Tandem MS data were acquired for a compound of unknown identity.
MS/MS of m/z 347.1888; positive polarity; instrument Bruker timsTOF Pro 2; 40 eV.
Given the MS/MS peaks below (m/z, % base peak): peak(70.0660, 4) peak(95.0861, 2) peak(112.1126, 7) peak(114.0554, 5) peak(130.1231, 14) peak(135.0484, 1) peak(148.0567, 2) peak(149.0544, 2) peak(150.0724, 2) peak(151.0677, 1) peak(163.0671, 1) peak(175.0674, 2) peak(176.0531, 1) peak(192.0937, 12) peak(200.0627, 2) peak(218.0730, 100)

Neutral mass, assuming [M+H]+: 347.1888 - 1.0073 = 346.1815 Da.
42 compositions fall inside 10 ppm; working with C18H23FN4O2 (+2.9 ppm; RDBE 9).
Annotated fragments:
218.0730 C11H9FN3O+, loss of C7H15NO
192.0937 C10H11FN3+, loss of C8H13NO2
130.1231 C7H16NO+, loss of C11H8FN3O
114.0554 C5H8NO2+, loss of C13H16FN3
112.1126 C7H14N+, loss of C11H10FN3O2
Interpreted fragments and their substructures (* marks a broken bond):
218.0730 *C(=O)Nc1cc(-c2ccc(F)cc2)n(C)n1
192.0937 *Nc1cc(-c2ccc(F)cc2)n(C)n1
130.1231 *N1CCCC1CC(C)O
112.1126 *C(C)CC1CCCN1*
Spectrum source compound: CC(O)CC1CCCN1C(=O)Nc1cc(-c2ccc(F)cc2)n(C)n1, C18H23FN4O2.
